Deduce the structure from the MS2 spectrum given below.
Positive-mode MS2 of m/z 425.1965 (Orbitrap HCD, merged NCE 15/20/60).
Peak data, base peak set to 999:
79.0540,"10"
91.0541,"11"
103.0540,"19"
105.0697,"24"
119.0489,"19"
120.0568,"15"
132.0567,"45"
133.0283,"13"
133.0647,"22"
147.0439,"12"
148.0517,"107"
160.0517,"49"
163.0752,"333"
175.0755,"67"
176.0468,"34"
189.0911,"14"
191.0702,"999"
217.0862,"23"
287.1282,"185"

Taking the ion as [M+H]+, the neutral mass is 425.1965 - 1.0073 = 424.1892 Da.
Searched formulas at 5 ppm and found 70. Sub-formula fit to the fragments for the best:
C18H28N6O4S -0.1 ppm, 100%
C22H29FO7 -1.2 ppm, 100%
C25H28O6 +1.5 ppm, 100%
Equal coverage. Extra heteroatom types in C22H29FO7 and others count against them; C25H28O6 stands (+1.5 ppm, RDBE 12).
Interpreting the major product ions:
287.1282 C17H19O4+, loss of C8H10O2
191.0702 C11H11O3+, loss of C14H18O3
176.0468 C10H8O3+, loss of C15H21O3
175.0755 C11H11O2+, loss of C14H18O4
163.0752 C10H11O2+, loss of C15H18O4
160.0517 C10H8O2+, loss of C15H21O4
148.0517 C9H8O2+, loss of C16H21O4
132.0567 C9H8O+, loss of C16H21O5
Conclusion: FLLL31, C25H28O6, COc1ccc(C=CC(=O)C(C)(C)C(=O)C=Cc2ccc(OC)c(OC)c2)cc1OC.
